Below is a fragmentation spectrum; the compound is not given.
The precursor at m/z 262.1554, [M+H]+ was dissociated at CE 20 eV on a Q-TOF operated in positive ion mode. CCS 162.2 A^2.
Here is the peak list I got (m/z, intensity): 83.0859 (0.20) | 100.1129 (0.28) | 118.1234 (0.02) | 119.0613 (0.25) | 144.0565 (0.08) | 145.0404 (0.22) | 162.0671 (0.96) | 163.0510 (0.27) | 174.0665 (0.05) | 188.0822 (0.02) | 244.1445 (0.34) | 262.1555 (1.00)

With [M+H]+ as the ion type, we get M = 262.1554 - 1.0073 = 261.1481.
Neutral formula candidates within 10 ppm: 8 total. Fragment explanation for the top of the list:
C14H19N3O2 +1.5 ppm, 100%
C9H20ClN7 +4.8 ppm, 72%
C7H16FN9O +7.4 ppm, 81%
The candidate C14H19N3O2 wins on explained fragment intensity; error +1.5 ppm, RDBE 7.
Main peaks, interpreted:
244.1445 C14H18N3O+, loss of water (H2O)
162.0671 C8H8N3O+, loss of C6H12O
145.0404 C8H5N2O+, loss of C6H15NO
144.0565 C8H6N3+, loss of C6H14O2
119.0613 C7H7N2+, loss of C7H13NO2
100.1129 C6H14N+, loss of C8H6N2O2
83.0859 C6H11+, loss of C8H9N3O2
The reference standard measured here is N-(1-hydroxy-4-methylpentan-2-yl)-1H-1,3-benzodiazole-2-carboxamide, C14H19N3O2, n1c(C(=O)NC(CO)CC(C)C)[nH]c2ccccc12.
Be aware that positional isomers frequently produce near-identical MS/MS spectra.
